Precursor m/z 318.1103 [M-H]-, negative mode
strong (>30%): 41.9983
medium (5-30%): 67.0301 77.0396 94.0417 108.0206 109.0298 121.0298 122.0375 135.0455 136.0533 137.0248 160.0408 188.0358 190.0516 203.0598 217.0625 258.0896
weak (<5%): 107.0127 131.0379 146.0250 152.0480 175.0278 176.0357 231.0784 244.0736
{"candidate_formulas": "C8H14F5N7O (-1.3 ppm), C15H17N3O5 (+2.4 ppm), C13H19F2N3O2S (+3.0 ppm), C14H22ClNO5 (-3.4 ppm), C18H22ClNS (+4.5 ppm); 24 CHNOPSFCl formulas within 5 ppm", "formula": "C15H17N3O5", "groups": "carboxylic acid, amide, methoxy, benzene ring, pyrazole", "smiles": "COc1cc(C(=O)Nc2cnn(CC(=O)O)c2)cc(OC)c1C", "instrument": "Orbitrap ID-X", "collision_energy": "NCE 60%"}
